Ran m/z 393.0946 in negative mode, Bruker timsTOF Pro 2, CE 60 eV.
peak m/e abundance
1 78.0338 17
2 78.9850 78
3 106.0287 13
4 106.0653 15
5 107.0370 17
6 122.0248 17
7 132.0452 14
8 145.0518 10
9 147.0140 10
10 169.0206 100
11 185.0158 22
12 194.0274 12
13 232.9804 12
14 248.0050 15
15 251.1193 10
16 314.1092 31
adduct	[M-H]-
formula	C18H22N2O4S2
smiles	CS(=O)(=O)c1ccc(NC2CCN(c3ccccc3)C2)c(S(C)(=O)=O)c1
name	N-(2,4-dimethanesulfonylphenyl)-1-phenylpyrrolidin-3-amine
